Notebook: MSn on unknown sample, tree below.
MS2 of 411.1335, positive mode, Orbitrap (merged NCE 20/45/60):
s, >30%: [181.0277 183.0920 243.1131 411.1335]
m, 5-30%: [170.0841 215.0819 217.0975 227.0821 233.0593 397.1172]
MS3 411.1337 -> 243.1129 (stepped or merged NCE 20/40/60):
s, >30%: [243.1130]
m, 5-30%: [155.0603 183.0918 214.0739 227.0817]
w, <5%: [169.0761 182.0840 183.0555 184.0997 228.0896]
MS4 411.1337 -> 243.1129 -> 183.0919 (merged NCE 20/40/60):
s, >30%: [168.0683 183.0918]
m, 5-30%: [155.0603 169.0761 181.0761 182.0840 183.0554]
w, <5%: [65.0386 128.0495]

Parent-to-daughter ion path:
C20H20ClN6O2+ -(C6H5ClN4)-> C14H15N2O2+ -(C2H4O2)-> C12H11N2+
Question: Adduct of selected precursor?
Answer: [M+H]+
Question: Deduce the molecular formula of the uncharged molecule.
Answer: C20H19ClN6O2
Question: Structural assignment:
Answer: COC(=O)c1ccc2nc(C3CCN(c4ncnc5[nH]cc(Cl)c45)CC3)[nH]c2c1
